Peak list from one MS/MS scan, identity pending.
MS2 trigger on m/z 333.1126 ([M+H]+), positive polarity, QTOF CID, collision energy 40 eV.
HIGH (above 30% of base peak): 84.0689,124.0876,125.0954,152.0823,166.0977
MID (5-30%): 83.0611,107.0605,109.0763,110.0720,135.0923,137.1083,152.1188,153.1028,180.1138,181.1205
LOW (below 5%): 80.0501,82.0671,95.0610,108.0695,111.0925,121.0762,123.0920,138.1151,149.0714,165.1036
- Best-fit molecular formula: C16H17ClN4O2
- Proposed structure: Cc1nn(C)c(C)c1NC(=O)C(C)Oc1ccc(C#N)cc1Cl
